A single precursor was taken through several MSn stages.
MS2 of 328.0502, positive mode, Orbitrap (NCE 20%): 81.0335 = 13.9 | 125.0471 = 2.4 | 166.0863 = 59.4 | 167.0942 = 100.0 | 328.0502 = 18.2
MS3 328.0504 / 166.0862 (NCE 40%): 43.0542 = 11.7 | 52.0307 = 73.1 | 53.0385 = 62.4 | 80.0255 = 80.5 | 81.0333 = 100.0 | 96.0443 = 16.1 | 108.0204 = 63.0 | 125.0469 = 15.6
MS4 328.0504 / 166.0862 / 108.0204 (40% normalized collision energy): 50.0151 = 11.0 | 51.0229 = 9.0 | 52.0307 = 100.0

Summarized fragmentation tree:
C15H16Cl2NO3+, minus C6H4Cl2O gives C9H12NO2+, minus C3H8N gives C6H4O2+
Which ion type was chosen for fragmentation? [M+H]+. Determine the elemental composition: C15H15Cl2NO3. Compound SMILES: CC(C)NC(=O)c1ccc(COc2cc(Cl)ccc2Cl)o1.
